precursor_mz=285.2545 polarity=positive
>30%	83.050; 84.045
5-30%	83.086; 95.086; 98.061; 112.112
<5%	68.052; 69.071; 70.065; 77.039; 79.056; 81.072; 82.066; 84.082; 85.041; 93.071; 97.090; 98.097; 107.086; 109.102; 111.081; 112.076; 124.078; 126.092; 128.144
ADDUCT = [M+H]+
FORMULA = C16H32N2O2
SMILES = CC(C)CC(CCO)CNC(=O)N1CC(C)(C)C1(C)C
NAME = N-[4-hydroxy-2-(2-methylpropyl)butyl]-2,2,3,3-tetramethylazetidine-1-carboxamide
INSTRUMENT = Bruker timsTOF Pro 2
COLLISION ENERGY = 60 eV
CCS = 175.7
